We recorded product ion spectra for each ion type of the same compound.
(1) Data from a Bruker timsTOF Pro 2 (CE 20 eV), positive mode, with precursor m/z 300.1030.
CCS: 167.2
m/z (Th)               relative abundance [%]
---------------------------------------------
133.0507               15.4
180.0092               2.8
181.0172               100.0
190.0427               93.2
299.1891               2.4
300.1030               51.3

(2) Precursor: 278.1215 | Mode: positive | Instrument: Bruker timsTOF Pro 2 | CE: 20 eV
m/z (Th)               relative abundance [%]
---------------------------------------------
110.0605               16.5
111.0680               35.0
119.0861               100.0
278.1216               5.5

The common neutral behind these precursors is 277.1138 from 300.1030 as [M+Na]+; 277.1142 from 278.1215 as [M+H]+.
1. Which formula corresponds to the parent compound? C15H19NO2S
2. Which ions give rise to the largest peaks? from the [M+H]+ precursor, 119.0861 C9H11+, 111.0680 C6H9NO+, 110.0605 C6H8NO+
3. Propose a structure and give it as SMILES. Cc1ccc(C)c(CS(=O)Cc2nc(C)c(C)o2)c1
